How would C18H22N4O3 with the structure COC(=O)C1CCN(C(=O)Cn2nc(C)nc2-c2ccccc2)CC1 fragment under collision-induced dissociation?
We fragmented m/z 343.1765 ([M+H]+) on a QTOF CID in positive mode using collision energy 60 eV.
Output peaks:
67.042 5
77.039 3
80.050 9
81.034 13
82.065 100
96.081 10
104.050 21
113.060 38
124.076 2
127.076 2
131.061 4
156.103 21
172.087 5
CCS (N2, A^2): 187.9
